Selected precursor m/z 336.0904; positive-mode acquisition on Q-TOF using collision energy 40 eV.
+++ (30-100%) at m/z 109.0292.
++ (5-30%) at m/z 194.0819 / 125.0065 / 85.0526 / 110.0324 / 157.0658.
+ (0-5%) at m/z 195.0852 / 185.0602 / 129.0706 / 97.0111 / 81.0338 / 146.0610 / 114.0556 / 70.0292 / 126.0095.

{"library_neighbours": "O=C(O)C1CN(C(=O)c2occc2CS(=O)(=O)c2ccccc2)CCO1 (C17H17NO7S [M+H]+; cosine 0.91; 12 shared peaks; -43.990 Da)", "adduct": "[M+H]+", "candidate_formulas": "C16H17NO5S (+1.1 ppm), C14H20ClFNO3P (-6.6 ppm), C8H16ClF2N5O5 (+6.9 ppm), C14H11F6N3 (-7.7 ppm); 79 CHNOPSFCl formulas within 10 ppm", "formula": "C16H17NO5S", "precursor_ion": "C16H18NO5S+", "fragments": "194.0819 C10H12NO3+; 125.0065 C6H5OS+; 109.0292 C6H5O2+; 85.0526 C4H7NO+", "smiles": "O=C(c1occc1CS(=O)(=O)c1ccccc1)N1CCOCC1"}
